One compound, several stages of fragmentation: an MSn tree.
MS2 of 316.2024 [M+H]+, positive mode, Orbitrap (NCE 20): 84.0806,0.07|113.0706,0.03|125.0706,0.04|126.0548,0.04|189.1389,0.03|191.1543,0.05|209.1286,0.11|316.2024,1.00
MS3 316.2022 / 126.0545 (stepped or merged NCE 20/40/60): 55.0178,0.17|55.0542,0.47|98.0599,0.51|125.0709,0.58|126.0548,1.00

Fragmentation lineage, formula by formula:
C18H26N3O2+, minus C12H18N2 gives C6H8NO2+
{"formula": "C18H25N3O2", "smiles": "CN(c1ccccc1)C1CCN(C(=O)C2CCNC(=O)C2)CC1"}
